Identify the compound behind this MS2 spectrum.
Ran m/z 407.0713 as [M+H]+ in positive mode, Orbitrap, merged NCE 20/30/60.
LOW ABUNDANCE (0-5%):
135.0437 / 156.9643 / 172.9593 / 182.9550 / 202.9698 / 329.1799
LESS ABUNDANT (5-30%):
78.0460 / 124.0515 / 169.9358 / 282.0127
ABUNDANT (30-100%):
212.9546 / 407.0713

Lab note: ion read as [M+H]+, so M = 407.0713 - 1.0073 = 406.0640 Da.
Allowing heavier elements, C17H19BrN4O3 fits at -0.1 ppm (RDBE 10).
Which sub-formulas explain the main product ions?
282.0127 C12H13BrNO2+, loss of C5H7N3O
212.9546 C8H6BrO2+, loss of C9H14N4O
135.0437 C8H7O2+, loss of C9H13BrN4O; methylenedioxybenzyl or methoxybenzoyl
78.0460 C6H6+, loss of C11H14BrN4O3
Final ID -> c1cc(Br)c(C(=O)N2CCC(n3cc(NC(C)=O)cn3)C2)cc1OC | C17H19BrN4O3
Note: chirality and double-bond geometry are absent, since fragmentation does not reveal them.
